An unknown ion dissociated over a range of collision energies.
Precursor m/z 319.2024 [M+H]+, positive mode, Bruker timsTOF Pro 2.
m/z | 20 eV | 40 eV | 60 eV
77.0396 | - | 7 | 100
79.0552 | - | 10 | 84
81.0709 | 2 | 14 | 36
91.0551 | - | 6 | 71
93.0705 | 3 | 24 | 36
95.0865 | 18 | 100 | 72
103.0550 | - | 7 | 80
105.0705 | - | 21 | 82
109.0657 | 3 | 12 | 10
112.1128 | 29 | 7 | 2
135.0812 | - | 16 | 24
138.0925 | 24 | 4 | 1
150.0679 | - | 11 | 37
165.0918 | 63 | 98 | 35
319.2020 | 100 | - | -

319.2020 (C18H27N2O3+) is most intense at low collision energy but is overtaken by 77.0396 (C6H5+) at high collision energy.
{"fragments": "165.0918 C10H13O2+, 150.0679 C9H10O2+, 138.0925 C8H12NO+, 135.0812 C9H11O+, 112.1128 C7H14N+, 109.0657 C7H9O+, 105.0705 C8H9+, 103.0550 C8H7+", "formula": "C18H26N2O3", "smiles": "COc1ccc(CCNC(=O)N2CCC3(CCC3)C2)c(OC)c1"}
